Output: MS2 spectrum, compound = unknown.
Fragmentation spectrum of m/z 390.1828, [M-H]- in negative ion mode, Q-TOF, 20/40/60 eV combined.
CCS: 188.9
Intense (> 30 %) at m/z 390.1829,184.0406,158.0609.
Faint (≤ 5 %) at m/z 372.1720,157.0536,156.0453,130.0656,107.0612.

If [M-H]- is correct, the neutral compound is 390.1828 + 1.0073 = 391.1901 Da.
Candidate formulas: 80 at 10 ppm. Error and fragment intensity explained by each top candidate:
C16H25N9OS -0.5 ppm, 97%
C23H25N3O3 +1.2 ppm, 97%
C20H26FN3O4 -1.7 ppm, 97%
C18H26ClN7O +3.4 ppm, 97%
C17H26N7O2P +3.9 ppm, 97%
Result: C23H25N3O3 (+1.2 ppm, RDBE 13). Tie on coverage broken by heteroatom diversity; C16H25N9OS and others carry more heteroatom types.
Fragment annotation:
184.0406 C11H6NO2-, loss of C12H18N2O
158.0609 C10H8NO-, loss of C13H16N2O2
130.0656 C9H8N-, loss of C14H16N2O3
Fragment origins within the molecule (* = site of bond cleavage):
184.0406 *C(=O)Cc1cc2ccccc2[nH]c1=O
158.0609 *Cc1cc2ccccc2[nH]c1=O
The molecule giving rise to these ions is c1c(CC(=O)Nc2ccccc2N2CCC(CO)CC2)c(=O)[nH]c2ccccc12 (C23H25N3O3).
